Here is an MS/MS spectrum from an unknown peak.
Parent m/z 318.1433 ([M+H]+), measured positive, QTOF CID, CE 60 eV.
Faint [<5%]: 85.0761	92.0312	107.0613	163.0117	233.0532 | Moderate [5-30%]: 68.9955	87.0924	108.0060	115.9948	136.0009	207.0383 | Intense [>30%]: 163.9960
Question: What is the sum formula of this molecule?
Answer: C14H18F3N3O2
Question: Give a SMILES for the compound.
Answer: O=C(c1conc1C(F)(F)F)N1CCN(C2CCCC2)CC1
Question: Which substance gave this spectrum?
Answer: 1-cyclopentyl-4-[3-(trifluoromethyl)-1,2-oxazole-4-carbonyl]piperazine
